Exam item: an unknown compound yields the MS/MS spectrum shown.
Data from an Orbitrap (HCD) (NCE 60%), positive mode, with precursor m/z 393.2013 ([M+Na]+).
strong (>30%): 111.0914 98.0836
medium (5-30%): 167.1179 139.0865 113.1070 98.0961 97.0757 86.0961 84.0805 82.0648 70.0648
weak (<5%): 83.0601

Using [M+Na]+, the arithmetic 393.2013 - 22.9892 gives 370.2121 Da for M.
Of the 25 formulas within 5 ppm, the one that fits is C19H26N6O2 (+1.0 ppm, RDBE 10).
Main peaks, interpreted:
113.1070 C6H13N2+, loss of C13H13N4NaO2
111.0914 C6H11N2+, loss of C13H15N4NaO2
98.0961 C6H12N+, loss of C13H14N5NaO2
98.0836 C5H10N2+, loss of C14H16N4NaO2
70.0648 C4H8N+, loss of C15H18N5NaO2
Fragment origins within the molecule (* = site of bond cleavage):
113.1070 *CN1CCN(C*)CC1
111.0914 *CN1CCN(C*)CC1
Match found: C19H26N6O2 / O=C(CN1CCN(Cc2nc(-c3ccccn3)no2)CC1)N1CCCCC1
